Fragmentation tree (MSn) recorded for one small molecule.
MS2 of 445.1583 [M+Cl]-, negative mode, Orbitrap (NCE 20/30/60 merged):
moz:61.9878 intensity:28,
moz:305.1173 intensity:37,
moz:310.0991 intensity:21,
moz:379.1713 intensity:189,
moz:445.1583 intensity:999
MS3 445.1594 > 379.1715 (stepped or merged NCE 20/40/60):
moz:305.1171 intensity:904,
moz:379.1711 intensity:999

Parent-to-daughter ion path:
C22H28ClF2O5- -(CH3ClO)-> C21H25F2O4-
Q: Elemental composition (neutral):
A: C22H28F2O5
Q: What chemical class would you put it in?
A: Hydroxysteroids
Q: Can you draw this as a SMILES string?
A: CC1CC2C3CC(F)C4=CC(=O)C=CC4(C)C3(F)C(O)CC2(C)C1(O)C(=O)CO
